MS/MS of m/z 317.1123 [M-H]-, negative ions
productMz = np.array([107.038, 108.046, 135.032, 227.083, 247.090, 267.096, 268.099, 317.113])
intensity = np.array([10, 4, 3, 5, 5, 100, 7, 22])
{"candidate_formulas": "C14H17F3N2O3 (+1.4 ppm), C10H19N6O4P (-3.0 ppm), C9H15F5N6O (-10.0 ppm); 57 CHNOPSFCl formulas within 10 ppm", "formula": "C14H17F3N2O3", "smiles": "Cc1cc(=O)[nH]cc1C(=O)N1CCC(CO)(C(F)(F)F)CC1", "instrument": "Bruker timsTOF Pro 2", "collision_energy": "stepped 20/40/60 eV", "ccs": "172.1"}
